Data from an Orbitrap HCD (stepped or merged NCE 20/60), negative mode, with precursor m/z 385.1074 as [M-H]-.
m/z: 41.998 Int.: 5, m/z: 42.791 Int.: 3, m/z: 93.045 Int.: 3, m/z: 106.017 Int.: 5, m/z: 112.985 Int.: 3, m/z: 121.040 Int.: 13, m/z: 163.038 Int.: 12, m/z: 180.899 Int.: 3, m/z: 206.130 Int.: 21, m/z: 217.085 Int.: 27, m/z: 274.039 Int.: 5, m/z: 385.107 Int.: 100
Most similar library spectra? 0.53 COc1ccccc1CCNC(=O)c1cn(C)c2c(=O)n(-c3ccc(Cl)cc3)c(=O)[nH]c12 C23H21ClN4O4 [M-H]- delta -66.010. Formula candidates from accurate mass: C19H19ClN4O3 (+0.3 ppm), C14H24F2N2O4S2 (+0.3 ppm), C13H19F4N4O3P (+4.1 ppm); 80 CHNOPSFCl formulas within 5 ppm. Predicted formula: C19H19ClN4O3. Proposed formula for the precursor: C19H18ClN4O3-. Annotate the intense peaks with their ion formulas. 274.039 C13H9ClN3O2-, 41.998 CNO-. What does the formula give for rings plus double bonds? 12. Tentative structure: Cn1cc(C(=O)NC2CCCC2)c2[nH]c(=O)n(-c3ccc(Cl)cc3)c(=O)c21.
